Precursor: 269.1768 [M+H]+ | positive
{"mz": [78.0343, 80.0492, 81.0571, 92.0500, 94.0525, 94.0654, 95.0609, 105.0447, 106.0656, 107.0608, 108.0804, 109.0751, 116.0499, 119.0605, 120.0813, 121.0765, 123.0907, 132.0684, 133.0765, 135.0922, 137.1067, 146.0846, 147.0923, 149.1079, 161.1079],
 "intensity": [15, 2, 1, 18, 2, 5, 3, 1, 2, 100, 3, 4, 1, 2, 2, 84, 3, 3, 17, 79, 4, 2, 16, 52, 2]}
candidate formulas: C13H21FN4O (-1.6 ppm), C16H20N4 (+2.7 ppm), C15H24O4 (+7.7 ppm), C11H26FN2O2P (-7.7 ppm), C13H26F2OS (+8.5 ppm); 11 CHNOPSFCl formulas within 10 ppm
formula: C16H20N4
smiles: Cc1cccc(N2CCCN(c3ccccn3)CC2)n1
instrument: Bruker timsTOF Pro 2
collision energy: 40 eV
ccs: 155.1
